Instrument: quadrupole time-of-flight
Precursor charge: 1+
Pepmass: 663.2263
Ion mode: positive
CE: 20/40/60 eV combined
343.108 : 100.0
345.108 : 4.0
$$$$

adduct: [2M+Na]+
formula: C16H20N2O3S
